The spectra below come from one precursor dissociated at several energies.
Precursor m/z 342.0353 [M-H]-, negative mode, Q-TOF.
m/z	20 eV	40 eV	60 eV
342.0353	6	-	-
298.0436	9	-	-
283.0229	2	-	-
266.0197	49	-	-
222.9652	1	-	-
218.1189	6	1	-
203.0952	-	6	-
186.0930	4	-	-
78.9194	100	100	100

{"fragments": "266.0197 C12H13BrNO-; 78.9194 Br-", "formula": "C14H18BrNO4", "smiles": "COc1cc(Br)ccc1C(C)NC(=O)C(C)(C)C(=O)O"}
